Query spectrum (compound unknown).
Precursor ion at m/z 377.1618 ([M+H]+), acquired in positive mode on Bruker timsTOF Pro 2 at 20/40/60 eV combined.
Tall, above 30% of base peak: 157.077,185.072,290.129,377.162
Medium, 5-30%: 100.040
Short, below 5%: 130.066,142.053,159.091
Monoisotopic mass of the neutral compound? 376.1535
Which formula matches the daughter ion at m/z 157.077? C10H9N2+
From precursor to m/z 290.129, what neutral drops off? C3H5NO2
Neutral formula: C21H20N4O3
Degrees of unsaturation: 14
Please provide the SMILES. C1(=O)OCCN1Cc1ccc(NC(=O)c2ccc3nc(C)c(C)nc3c2)cc1
